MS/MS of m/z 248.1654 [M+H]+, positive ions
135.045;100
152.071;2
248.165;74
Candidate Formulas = C12H22FNO3 (-1.0 ppm), C15H21NO2 (+3.6 ppm), C10H22ClN5 (+7.1 ppm), C8H18FN7O (+9.9 ppm); 5 CHNOPSFCl formulas within 10 ppm
Formula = C15H21NO2
Smiles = COc1ccccc1C(=O)NCC1CCCCC1
Instrument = Bruker timsTOF Pro 2
Collision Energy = 20 eV
Ccs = 160.8
